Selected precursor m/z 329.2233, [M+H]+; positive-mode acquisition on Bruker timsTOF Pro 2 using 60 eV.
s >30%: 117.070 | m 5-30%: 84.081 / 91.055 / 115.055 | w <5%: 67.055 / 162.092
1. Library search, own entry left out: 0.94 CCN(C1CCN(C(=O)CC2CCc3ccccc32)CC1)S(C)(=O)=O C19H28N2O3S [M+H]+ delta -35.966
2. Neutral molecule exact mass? 328.2151
3. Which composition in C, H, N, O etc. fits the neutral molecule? C20H28N2O2
4. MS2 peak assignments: 162.092 C10H12NO+; 117.070 C9H9+; 115.055 C9H7+; 91.055 C7H7+; 84.081 C5H10N+
5. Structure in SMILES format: O=C(NC1CCCC1N1CCC(OC)C1)C1Cc2ccccc2C1
